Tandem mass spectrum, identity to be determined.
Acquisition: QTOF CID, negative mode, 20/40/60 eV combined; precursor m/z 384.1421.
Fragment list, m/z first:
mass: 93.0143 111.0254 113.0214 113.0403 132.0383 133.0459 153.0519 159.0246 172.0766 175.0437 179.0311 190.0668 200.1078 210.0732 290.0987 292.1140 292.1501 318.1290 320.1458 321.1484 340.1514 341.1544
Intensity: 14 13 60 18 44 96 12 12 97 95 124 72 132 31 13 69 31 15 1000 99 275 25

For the [M-H]- case the neutral comes to 384.1421 + 1.0073 = 385.1494 Da.
My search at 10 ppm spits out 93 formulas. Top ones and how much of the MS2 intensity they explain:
C17H27N3O3S2 0.0 ppm, 95%
C22H21F2NO3 +1.1 ppm, 99%
C12H19F4N7O3 +2.1 ppm, 95%
C16H22F2N5O2P +3.8 ppm, 95%
Top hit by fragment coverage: C22H21F2NO3 [+1.1 ppm, RDBE 12]
Sub-formulas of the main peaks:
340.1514 C21H20F2NO-, loss of carbon dioxide (CO2)
320.1458 C21H19FNO-, loss of CHFO2
292.1140 C19H15FNO-, loss of C3H5FO2
200.1078 C13H14NO-, loss of C9H6F2O2
179.0311 C10H5F2O-, loss of C12H15NO2
175.0437 C10H6FNO-, loss of C12H14FO2
172.0766 C11H10NO-, loss of C11H10F2O2
133.0459 C9H6F-, loss of C13H14FNO3
113.0214 C6H3F2-, loss of C16H17NO3
Bond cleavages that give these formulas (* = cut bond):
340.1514 *C1(c2ccccc2)CCN(C(=O)C2CC2c2cccc(F)c2F)CC1
179.0311 *C(=O)C1CC1c1cccc(F)c1F
113.0214 *c1cccc(F)c1F
Final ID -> O=C(C1CC1c1cccc(F)c1F)N1CCC(C(=O)O)(c2ccccc2)CC1 | C22H21F2NO3
